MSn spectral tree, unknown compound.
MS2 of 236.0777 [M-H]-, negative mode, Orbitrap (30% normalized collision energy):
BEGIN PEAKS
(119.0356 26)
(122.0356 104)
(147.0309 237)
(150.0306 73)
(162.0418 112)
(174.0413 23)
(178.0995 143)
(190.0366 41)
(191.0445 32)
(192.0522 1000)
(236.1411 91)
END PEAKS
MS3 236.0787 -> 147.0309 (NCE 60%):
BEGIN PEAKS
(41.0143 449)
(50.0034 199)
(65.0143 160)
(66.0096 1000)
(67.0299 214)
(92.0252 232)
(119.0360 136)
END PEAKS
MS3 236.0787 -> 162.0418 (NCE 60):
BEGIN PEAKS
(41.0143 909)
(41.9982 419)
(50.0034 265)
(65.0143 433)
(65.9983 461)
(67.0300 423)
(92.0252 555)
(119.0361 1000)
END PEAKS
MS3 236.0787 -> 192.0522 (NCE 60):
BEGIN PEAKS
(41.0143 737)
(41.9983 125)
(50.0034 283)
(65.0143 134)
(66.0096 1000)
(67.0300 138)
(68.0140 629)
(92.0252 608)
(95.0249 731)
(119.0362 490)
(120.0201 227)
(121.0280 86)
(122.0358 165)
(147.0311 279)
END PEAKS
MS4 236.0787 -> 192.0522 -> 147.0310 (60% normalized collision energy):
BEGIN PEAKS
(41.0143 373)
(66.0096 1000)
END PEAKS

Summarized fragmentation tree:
C9H10N5O3- -(C3H7NO2)-> C6H3N4O-
C9H10N5O3- -(C3H6O2)-> C6H4N5O-
C9H10N5O3- -(C2H4O)-> C7H6N5O2- -(CH3NO)-> C6H3N4O-
FORMULA	C9H11N5O3
CLASS	Pteridines and derivatives / Pterins and derivatives
NAME	(1R,2S)-1-(4-hydroxy-2-imino-1H-pteridin-6-yl)propane-1,2-diol
SMILES	CC(O)C(O)c1cnc2[nH]c(N)nc(=O)c2n1
